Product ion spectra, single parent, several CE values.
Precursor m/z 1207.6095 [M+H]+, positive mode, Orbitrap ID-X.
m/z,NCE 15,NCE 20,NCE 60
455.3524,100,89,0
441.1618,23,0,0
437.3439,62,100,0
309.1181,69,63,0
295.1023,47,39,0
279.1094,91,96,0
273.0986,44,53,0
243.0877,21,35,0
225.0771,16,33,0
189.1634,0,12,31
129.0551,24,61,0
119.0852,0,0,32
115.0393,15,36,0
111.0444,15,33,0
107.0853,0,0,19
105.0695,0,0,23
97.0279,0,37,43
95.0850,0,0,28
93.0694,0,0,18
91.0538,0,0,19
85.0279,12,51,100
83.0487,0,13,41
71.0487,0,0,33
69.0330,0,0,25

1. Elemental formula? C58H94O26
2. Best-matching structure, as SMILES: C1(O)C(O)C(C)OC(OC2C(OC3CCC4(C)C(CCC5(C)C4CC=C4C6CC(C)(C)CCC6(C(=O)OC6OC(CO)C(OC7OC(CO)C(O)C(O)C7O)C(O)C6O)CCC45C)C3(C)CO)OCC(O)C2OC2OCC(O)C(O)C2O)C1O
3. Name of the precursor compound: Fulvotomentoside A
